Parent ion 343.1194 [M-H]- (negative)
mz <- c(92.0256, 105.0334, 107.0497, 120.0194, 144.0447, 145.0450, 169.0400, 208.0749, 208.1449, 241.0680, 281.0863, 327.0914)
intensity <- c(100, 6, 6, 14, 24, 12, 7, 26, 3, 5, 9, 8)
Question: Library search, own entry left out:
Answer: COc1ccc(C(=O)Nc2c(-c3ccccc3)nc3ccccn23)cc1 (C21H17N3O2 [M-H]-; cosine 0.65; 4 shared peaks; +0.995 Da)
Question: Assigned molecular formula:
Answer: C20H16N4O2
Question: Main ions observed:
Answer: 327.0914 C19H11N4O2-; 107.0497 C7H7O-; 105.0334 C7H5O-
Question: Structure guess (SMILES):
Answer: COc1ccc(C(=O)Nc2c(-c3ccccc3)nc3ncccn23)cc1
Question: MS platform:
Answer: Bruker timsTOF Pro 2
Question: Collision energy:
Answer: 60 eV
Question: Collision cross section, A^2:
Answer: 246.4
